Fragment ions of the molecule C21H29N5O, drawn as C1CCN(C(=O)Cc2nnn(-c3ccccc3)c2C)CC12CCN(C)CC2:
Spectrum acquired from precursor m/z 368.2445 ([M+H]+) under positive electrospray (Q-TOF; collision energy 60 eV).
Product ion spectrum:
strong (>30%): 172.0766 144.0812
medium (5-30%): 195.1499 167.1549 146.0969 143.0737 138.1280 130.0654 127.0547 124.1125 118.0654 117.0704 110.0967 104.0502 96.0813 77.0387
